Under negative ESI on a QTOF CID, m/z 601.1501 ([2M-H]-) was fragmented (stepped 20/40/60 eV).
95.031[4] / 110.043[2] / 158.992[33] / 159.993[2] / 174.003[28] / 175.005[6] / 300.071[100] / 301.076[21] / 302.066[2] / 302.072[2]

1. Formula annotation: C13H16FNO4S
2. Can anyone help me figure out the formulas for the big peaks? 300.071 C13H15FNO4S-; 174.003 C6H5FNO2S-; 158.992 C6H4FO2S-; 95.031 C6H4F-
3. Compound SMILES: O=C(O)C1(NS(=O)(=O)c2cccc(F)c2)CCCCC1
4. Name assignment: 1-(3-fluorobenzenesulfonamido)cyclohexane-1-carboxylic acid
